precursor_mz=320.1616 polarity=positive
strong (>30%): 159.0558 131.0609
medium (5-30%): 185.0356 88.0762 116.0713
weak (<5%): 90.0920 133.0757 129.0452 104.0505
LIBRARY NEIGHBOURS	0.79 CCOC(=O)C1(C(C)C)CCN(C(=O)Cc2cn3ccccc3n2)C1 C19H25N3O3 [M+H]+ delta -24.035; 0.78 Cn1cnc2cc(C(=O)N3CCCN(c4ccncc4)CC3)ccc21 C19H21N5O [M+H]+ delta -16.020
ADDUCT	[M+H]+
FORMULA	C16H21N3O4
SMILES	CCOC(=O)c1[nH]c2ccccc2c1NC(=O)N(CC)CCO
INSTRUMENT	Bruker timsTOF Pro 2
COLLISION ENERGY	40 eV
CCS	175.8
